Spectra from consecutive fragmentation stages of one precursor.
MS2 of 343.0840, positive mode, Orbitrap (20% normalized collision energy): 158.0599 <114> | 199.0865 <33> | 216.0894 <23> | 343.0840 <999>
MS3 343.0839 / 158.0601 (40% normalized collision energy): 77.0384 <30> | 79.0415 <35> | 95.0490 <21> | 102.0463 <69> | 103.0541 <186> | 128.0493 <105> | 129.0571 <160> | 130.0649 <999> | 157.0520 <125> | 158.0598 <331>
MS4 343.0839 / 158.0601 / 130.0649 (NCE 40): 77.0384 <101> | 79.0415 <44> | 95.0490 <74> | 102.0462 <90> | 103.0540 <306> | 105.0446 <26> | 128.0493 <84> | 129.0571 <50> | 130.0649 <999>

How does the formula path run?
C18H16ClN2O3+, minus C8H8ClNO2 gives C10H8NO+, minus CO gives C9H8N+
{"adduct": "[M+H]+", "formula": "C18H15ClN2O3", "smiles": "c1(OCC(=O)NCc2cccnc2-c2ccco2)ccc(Cl)cc1"}
